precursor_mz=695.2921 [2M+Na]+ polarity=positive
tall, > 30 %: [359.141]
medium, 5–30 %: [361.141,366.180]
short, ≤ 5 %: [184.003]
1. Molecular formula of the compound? C17H24N2O3S
2. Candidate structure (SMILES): O=C(NC1CCS(=O)(=O)C1)N1CCCC(c2ccccc2)CC1
3. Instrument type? Bruker timsTOF Pro 2
4. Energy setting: stepped 20/40/60 eV
5. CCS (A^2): 257.1
